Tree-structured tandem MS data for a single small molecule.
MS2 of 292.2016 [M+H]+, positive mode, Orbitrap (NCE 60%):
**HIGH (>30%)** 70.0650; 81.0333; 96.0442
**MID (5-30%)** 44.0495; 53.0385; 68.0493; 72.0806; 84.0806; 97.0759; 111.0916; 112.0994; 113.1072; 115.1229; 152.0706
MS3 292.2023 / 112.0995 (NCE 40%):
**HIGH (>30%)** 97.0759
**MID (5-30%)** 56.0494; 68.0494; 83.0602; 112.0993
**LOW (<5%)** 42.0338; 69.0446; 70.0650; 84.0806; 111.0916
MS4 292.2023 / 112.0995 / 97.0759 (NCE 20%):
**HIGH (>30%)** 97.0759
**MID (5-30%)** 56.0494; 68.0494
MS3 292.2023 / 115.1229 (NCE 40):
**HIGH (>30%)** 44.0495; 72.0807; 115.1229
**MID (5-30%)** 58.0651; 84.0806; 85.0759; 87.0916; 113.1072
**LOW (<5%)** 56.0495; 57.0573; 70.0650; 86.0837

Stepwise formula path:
C16H26N3O2+, minus C10H14NO2 gives C6H12N2+, minus CH3 gives C5H9N2+
C16H26N3O2+, minus C10H11NO2 gives C6H15N2+
{"formula": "C16H25N3O2", "smiles": "CCN1CCN(C2CCN(C(=O)Cc3ccco3)C2)CC1"}
